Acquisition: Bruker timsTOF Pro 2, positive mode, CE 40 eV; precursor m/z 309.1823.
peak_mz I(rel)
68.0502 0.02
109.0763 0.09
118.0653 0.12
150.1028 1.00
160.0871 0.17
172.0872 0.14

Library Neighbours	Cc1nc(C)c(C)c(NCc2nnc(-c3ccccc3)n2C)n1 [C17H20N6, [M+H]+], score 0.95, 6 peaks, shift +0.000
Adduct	[M+NH4]+
Candidate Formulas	C14H26FNS2 (-2.0 ppm), C16H21NO4 (+4.9 ppm), C11H22ClN5O2 (+7.8 ppm), C17H22FNS (+9.5 ppm); 18 CHNOPSFCl formulas within 10 ppm
Formula	C16H21NO4
Fragments	172.0872 C12H12O+, 160.0871 C11H12O+, 150.1028 C10H14O+
Smiles	CC(C)NC(=O)COc1ccc2c(c1)C(C)(C)CC(=O)O2
Name	2-[(4,4-dimethyl-2-oxo-3,4-dihydro-2H-1-benzopyran-6-yl)oxy]-N-(propan-2-yl)acetamide
